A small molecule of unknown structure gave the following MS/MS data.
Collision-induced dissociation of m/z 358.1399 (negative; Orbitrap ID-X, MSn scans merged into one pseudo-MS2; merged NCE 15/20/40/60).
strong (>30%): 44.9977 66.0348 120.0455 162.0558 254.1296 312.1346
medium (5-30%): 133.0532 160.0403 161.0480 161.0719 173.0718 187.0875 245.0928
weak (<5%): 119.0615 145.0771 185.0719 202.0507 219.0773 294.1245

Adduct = [M+HCOO]-
Formula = C17H19N3O3
Smiles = c1cccn1CCNC(=O)COc1ccc2c(c1)NC(=O)CC2
